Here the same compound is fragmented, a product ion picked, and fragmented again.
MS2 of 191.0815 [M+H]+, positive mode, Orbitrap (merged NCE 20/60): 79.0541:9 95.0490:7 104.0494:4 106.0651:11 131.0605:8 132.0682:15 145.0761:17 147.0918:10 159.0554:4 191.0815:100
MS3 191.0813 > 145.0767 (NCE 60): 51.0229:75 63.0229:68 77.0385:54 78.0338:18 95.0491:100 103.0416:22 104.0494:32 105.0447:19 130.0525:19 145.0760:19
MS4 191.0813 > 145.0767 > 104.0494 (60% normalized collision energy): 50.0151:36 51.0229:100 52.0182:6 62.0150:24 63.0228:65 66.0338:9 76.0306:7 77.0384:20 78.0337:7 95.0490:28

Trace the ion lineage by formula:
C10H11N2O2+ -(CH2O2)-> C9H9N2+ -(C2H3N)-> C7H6N+
Q: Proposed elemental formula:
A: C10H10N2O2
Q: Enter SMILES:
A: Cc1nc2ccc(C(=O)O)cc2n1C
